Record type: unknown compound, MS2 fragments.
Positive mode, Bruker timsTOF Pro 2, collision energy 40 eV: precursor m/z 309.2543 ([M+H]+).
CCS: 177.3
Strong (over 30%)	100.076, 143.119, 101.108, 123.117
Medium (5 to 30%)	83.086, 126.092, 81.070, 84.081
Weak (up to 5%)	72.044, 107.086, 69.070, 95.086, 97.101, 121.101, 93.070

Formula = C18H32N2O2
Smiles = CC(=O)N1CCCN(C(=O)CC2CC(C)CC(C)(C)C2)CC1
